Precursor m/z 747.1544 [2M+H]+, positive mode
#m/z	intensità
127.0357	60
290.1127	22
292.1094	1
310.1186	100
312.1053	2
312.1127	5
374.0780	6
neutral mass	373.0730
formula	C15H17F2N3O2S2
precursor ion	C30H35F4N6O4S4+
smiles	c1c(F)ccc(CS(=O)(=O)Nc2nnc(CC3CCCC3)s2)c1F
instrument	Bruker timsTOF Pro 2
collision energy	60 eV
ccs	254.7
